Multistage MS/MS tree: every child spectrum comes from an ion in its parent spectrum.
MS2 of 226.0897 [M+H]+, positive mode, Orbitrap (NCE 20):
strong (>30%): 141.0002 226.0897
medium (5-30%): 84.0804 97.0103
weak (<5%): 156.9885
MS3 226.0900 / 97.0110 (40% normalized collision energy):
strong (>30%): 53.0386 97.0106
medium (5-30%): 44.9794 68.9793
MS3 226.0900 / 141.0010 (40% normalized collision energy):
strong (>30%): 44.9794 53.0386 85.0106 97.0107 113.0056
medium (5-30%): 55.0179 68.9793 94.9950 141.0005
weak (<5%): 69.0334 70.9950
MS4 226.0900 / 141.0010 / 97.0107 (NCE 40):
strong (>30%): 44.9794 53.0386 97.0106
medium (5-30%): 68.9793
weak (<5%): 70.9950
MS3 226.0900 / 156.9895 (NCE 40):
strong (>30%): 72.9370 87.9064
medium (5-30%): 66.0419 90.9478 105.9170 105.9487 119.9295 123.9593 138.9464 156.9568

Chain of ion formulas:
C11H16NO2S+, minus C6H11NO2 gives C5H5S+
C11H16NO2S+, minus C5H11N gives C6H5O2S+, minus CO2 gives C5H5S+
FORMULA	C11H15NO2S
SMILES	C1CCCN(Cc2ccc(C(=O)O)s2)C1
